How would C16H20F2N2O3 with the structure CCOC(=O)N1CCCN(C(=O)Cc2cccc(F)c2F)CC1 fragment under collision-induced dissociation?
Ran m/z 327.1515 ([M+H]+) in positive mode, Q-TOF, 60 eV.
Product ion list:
84.081=0.06 C5H10N+; 98.084=0.03 C5H10N2+; 99.055=0.08 C4H7N2O+; 99.092=0.04 C5H11N2+; 101.020=0.09; 101.108=0.03 C5H13N2+; 107.029=0.06 C7H4F+; 127.036=1.00 C7H5F2+; 127.088=0.02 C6H11N2O+
